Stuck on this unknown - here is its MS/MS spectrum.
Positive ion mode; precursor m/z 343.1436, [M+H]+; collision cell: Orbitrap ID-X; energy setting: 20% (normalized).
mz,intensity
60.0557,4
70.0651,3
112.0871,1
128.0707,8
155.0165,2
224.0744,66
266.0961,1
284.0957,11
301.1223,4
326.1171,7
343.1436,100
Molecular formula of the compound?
C14H22N4O4S
What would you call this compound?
Tame
Enter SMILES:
c1cc(S(=O)(=O)NC(CCCN=C(N)N)C(=O)OC)ccc1C
